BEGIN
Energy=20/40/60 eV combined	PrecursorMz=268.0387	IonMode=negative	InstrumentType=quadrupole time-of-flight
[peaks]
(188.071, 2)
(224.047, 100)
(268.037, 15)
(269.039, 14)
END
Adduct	[M-H]-
Formula	C12H12ClNO4
Precursor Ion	C12H11ClNO4-
Fragments	224.047 C11H11ClNO2-
Rdbe	7
Name	2-chloro-5-[(2S)-oxolane-2-amido]benzoic acid
Smiles	O=C(O)c1cc(NC(=O)C2CCCO2)ccc1Cl
